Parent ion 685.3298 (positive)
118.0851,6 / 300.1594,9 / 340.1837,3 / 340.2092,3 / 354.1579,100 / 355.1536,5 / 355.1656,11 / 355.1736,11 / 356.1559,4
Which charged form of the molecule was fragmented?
[2M+Na]+
So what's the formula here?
C18H22FN3O2
PRECURSOR_FORMULA:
C36H44F2N6NaO4+
Which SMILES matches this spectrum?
CC(C)c1nc(C(=O)NC2(c3ccc(F)cc3)CCOCC2)c[nH]1
Molecule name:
N-[4-(4-fluorophenyl)oxan-4-yl]-2-(propan-2-yl)-1H-imidazole-4-carboxamide
MS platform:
Bruker timsTOF Pro 2
CE:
40 eV
